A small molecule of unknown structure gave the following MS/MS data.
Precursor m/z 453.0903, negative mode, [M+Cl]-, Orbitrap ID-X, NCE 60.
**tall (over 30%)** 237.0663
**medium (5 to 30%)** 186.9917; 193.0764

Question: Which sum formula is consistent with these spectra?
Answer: C20H20ClFN4O3
Question: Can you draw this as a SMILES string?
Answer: CNC(=O)CNC(=O)c1cccc(NC2CCN(c3ccc(Cl)c(F)c3)C2=O)c1
